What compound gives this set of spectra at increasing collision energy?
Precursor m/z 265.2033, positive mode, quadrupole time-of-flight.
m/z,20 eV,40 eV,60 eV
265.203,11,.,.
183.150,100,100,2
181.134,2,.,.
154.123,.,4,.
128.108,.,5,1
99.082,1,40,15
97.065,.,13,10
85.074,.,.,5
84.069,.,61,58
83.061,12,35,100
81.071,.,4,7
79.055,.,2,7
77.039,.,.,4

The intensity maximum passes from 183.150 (C10H19N2O+) at low energy to 83.061 (C4H7N2+) at high energy.
- What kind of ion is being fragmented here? [M+H]+
- What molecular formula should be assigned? C14H24N4O
- Resolved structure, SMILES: Cn1ccnc1C1CNCCN1CC1CCOCC1
- Library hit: 2-(1-methyl-1H-imidazol-2-yl)-1-[(oxan-4-yl)methyl]piperazine
